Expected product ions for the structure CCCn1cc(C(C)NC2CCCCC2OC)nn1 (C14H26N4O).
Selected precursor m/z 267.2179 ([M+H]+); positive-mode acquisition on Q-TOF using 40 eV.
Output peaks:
67.043 <9> (C4H5N+), 68.051 <38> (C4H6N+), 77.040 <55> (C6H5+), 79.055 <27> (C6H7+), 80.051 <87> (C5H6N+), 81.058 <52> (C5H7N+), 81.071 <100> (C6H9+), 82.066 <42> (C5H8N+), 91.055 <48>, 93.058 <13> (C6H7N+), 93.071 <9> (C7H9+), 94.066 <64> (C6H8N+), 95.074 <37> (C6H9N+), 96.056 <52> (C4H6N3+), 98.097 <83> (C6H12N+), 108.081 <33> (C7H10N+), 110.097 <79> (C7H12N+), 113.097 <11> (C7H13O+), 130.124 <8> (C7H16NO+), 138.104 <23> (C7H12N3+)
